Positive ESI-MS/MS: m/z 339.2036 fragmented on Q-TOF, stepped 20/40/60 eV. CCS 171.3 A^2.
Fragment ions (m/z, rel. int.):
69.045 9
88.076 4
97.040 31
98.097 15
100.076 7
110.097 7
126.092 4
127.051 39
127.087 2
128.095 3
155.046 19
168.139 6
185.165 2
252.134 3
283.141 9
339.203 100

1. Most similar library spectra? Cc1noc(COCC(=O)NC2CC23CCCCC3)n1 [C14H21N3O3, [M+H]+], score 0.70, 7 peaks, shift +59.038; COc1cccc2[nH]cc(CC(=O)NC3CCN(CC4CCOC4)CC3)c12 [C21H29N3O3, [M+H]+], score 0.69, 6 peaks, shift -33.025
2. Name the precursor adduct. [M+H]+
3. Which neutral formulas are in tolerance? C16H26N4O4 (+2.7 ppm), C11H27ClN8O2 (+5.2 ppm), C11H24F2N8O2 (-8.0 ppm); 27 CHNOPSFCl formulas within 10 ppm
4. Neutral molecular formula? C16H26N4O4
5. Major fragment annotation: 283.141 C12H19N4O4+; 155.046 C6H7N2O3+; 127.051 C5H7N2O2+; 110.097 C7H12N+; 100.076 C5H10NO+; 98.097 C6H12N+; 97.040 C4H5N2O+; 69.045 C3H5N2+
6. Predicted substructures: amide; tertiary amine; morpholine; pyrrolidine
7. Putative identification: 1-[3-ethyl-4-(morpholin-4-yl)pyrrolidin-1-yl]-2-[(3-methyl-1,2,4-oxadiazol-5-yl)methoxy]ethan-1-one
8. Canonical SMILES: CCC1CN(C(=O)COCc2nc(C)no2)CC1N1CCOCC1
